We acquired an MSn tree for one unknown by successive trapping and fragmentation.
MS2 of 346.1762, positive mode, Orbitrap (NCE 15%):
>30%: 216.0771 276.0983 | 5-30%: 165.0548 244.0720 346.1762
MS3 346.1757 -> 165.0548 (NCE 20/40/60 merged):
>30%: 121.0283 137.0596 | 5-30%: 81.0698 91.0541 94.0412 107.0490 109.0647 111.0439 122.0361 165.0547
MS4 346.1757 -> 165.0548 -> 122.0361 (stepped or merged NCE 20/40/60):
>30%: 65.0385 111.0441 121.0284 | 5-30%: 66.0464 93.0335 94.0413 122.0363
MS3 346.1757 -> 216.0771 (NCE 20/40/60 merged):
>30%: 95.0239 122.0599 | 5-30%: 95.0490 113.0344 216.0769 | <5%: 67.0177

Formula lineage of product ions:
C18H24N3O4+ -(C9H15N3O)-> C9H9O3+ -(C2H3O)-> C7H6O2+
C18H24N3O4+ -(C7H14O2)-> C11H10N3O2+
ADDUCT	[M+H]+
FORMULA	C18H23N3O4
SMILES	O(C)C(=O)C(NC(=O)c1ccnn1C(CC)CC)c1cccc(O)c1
